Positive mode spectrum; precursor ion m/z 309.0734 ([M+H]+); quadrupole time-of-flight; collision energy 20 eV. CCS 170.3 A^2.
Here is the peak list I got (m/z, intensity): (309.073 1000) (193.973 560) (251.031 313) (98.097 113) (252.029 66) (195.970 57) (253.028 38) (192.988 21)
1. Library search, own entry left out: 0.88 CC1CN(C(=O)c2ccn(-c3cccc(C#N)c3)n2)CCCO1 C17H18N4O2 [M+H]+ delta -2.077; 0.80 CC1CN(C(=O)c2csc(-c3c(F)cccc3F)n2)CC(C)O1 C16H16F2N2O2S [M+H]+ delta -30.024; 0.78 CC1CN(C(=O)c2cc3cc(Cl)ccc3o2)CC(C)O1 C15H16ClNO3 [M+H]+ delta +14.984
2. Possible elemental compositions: C14H16N2O2S2 (+2.6 ppm), C19H13FOS (-3.2 ppm), C13H21ClO2S2 (-3.3 ppm), C9H18ClFO8 (-4.2 ppm), C11H12N6O3S (-9.9 ppm); 76 CHNOPSFCl formulas within 10 ppm
3. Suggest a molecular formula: C14H16N2O2S2
4. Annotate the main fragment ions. 251.031 C11H11N2OS2+; 193.973 C8H4NOS2+; 98.097 C6H12N+
5. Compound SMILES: c1cc(-c2nc(C(=O)N3CC(C)OCC3C)cs2)cs1
